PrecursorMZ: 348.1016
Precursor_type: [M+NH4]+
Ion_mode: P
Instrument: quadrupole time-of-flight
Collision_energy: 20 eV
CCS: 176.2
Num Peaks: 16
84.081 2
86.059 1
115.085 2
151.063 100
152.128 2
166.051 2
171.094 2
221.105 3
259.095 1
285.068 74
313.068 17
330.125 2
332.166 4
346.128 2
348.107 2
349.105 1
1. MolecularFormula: C16H14N2O4S
2. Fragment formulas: 285.068 C15H13N2O2S+; 151.063 C8H9NO2+
3. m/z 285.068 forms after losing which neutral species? CH5NO2
4. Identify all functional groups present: carboxylic acid; aniline nitrogen; nitrile; sulfonamide; benzene ring
5. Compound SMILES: Cc1ccc(C#N)cc1S(=O)(=O)Nc1cccc(CC(=O)O)c1
